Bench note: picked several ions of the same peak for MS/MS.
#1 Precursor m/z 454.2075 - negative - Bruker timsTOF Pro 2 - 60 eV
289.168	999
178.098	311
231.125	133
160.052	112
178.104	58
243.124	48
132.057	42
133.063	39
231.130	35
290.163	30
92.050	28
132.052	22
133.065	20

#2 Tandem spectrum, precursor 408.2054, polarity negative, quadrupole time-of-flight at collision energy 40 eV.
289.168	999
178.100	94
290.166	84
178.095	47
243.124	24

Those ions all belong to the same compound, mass 409.2093 from 454.2075 as [M+HCOO]-; 409.2127 from 408.2054 as [M-H]-.
formula	C22H27N5O3
fragments	from the [M-H]- precursor, 289.168 C15H21N4O2-, 178.100 C9H12N3O-
smiles	c1(NC(=O)N2CCC(C(=O)Nc3ccc(N4CCOCC4)nc3)CC2)ccccc1
name	N4-[6-(morpholin-4-yl)pyridin-3-yl]-N1-phenylpiperidine-1,4-dicarboxamide
